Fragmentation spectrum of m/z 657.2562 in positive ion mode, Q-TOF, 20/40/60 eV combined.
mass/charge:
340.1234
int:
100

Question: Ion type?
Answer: [2M+Na]+
Question: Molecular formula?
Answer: C17H17F2N3O
Question: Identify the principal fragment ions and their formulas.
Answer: 340.1234 C17H17F2N3NaO+
